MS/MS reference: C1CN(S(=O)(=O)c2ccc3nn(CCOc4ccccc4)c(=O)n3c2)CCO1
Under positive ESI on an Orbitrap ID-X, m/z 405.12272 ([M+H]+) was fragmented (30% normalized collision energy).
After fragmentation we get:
'86.05974' '47' = C4H8NO+; '178.06122' '32' = C8H8N3O2+; '226.02817' '31' = C8H8N3O3S+; '311.08136' '100' = C12H15N4O4S+; '405.12408' '46' = C18H21N4O5S+
